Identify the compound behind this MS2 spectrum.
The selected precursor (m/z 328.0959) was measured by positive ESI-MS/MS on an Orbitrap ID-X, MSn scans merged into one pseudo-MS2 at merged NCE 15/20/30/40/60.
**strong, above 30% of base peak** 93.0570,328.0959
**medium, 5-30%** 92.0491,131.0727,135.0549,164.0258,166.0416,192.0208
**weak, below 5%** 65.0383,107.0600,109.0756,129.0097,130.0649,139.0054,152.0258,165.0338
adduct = [M+H]+
formula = C16H14ClN5O
smiles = Cc1c(C(=O)NCc2cccnc2)nnn1-c1cccc(Cl)c1
